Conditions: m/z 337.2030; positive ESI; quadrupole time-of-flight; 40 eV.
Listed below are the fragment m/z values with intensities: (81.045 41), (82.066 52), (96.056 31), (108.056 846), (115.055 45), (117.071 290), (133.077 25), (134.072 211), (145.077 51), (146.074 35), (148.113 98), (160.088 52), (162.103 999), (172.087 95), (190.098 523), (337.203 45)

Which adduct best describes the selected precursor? [M+H]+. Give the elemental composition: C20H24N4O. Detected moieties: amide; benzene ring; piperidine. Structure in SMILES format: CN(C(=O)C1CCN(c2cnccn2)CC1)C1Cc2ccccc2C1.
